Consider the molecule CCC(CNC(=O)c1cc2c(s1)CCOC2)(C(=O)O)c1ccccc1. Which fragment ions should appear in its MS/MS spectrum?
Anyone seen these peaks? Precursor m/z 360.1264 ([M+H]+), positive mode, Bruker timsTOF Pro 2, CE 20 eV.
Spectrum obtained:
dominant at m/z 167.0168 [C8H7O2S+]; 314.1209 [C18H20NO2S+]; 342.1158 [C19H20NO3S+].
minor at m/z 176.1078 [C11H14NO+]; 196.0422 [C9H10NO2S+]; 360.1274 [C19H22NO4S+].
Collision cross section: 183.8
